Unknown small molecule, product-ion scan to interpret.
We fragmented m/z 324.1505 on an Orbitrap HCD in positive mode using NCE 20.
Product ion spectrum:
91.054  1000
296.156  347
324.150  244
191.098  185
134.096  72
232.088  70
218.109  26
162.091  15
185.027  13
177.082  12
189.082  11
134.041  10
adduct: [M+H]+
precursor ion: C19H19FN3O+
neutral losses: CO (carbon monoxide) to 296.156
formula: C19H18FN3O
rdbe: 12
groups: lactam, tertiary amine, nitrile, benzene ring, piperazine, aryl fluoride
smiles: N#Cc1ccc(CN2CCN(Cc3ccccc3)C(=O)C2)c(F)c1
name: 4-[(4-Benzyl-3-oxopiperazin-1-yl)methyl]-3-fluorobenzonitrile
